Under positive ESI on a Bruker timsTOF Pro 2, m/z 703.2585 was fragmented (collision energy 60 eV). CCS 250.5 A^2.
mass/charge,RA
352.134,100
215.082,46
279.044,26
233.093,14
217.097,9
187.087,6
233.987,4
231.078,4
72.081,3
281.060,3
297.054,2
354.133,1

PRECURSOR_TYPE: [2M+H]+. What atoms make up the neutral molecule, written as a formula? C16H21N3O4S. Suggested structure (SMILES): CCNC(=O)c1cc(O)nc2ccc(S(=O)(=O)N(CC)CC)cc12. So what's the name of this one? 6-(diethylsulfamoyl)-N-ethyl-2-hydroxyquinoline-4-carboxamide.
